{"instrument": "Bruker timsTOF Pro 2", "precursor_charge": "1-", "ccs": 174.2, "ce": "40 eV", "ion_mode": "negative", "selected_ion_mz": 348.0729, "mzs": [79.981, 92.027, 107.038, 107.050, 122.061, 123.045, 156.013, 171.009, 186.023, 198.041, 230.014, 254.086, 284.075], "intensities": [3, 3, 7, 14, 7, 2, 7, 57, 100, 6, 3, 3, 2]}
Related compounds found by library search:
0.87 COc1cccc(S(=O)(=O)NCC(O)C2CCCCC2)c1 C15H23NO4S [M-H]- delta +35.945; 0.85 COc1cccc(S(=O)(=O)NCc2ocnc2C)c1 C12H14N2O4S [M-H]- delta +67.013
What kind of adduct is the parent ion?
[M-H]-
Neutral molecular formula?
C14H17F2NO5S
If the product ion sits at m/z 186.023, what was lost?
C7H8F2O2
Functional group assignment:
carboxylic acid; methoxy; sulfonamide; benzene ring
Proposed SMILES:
COc1cc(S(=O)(=O)NCC2C(C)(C)C2(F)F)ccc1C(=O)O
